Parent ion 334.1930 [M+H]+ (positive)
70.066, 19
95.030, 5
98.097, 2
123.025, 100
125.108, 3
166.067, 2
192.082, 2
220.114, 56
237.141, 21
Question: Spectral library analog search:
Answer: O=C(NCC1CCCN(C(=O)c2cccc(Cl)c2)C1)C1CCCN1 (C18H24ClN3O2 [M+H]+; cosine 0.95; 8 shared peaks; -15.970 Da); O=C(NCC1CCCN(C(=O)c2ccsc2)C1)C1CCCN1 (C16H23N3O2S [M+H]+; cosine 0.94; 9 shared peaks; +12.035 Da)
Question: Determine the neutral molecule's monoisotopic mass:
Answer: 333.1853
Question: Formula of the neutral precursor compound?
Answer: C18H24FN3O2
Question: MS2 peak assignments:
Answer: 237.141 C13H18FN2O+; 220.114 C13H15FNO+; 123.025 C7H4FO+; 95.030 C6H4F+; 70.066 C4H8N+
Question: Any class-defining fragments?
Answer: 70.066 = pyrrolinium (proline/pyrrolidine immonium)
Question: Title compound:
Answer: N-{[1-(4-fluorobenzoyl)piperidin-3-yl]methyl}pyrrolidine-2-carboxamide
Question: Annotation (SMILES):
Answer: O=C(NCC1CCCN(C(=O)c2ccc(F)cc2)C1)C1CCCN1
Question: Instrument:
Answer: Bruker timsTOF Pro 2
Question: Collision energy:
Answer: 40 eV
Question: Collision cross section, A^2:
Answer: 176.2
